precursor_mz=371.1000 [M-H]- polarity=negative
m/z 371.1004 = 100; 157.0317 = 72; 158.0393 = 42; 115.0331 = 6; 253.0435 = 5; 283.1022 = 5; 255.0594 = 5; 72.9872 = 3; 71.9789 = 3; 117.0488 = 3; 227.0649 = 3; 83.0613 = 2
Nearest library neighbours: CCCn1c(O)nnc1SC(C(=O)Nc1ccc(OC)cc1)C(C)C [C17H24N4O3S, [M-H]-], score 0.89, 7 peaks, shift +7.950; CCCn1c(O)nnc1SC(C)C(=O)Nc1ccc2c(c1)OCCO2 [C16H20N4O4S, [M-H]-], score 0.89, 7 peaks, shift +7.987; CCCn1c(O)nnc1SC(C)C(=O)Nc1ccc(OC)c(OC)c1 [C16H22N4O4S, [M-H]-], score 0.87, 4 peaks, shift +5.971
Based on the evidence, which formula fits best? C15H18F2N4O3S
Inferred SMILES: CCCn1c(O)nnc1SC(C)C(=O)Nc1ccc(OC(F)F)cc1
Instrument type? Bruker timsTOF Pro 2
CE: stepped 20/40/60 eV
Collision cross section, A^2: 187.8
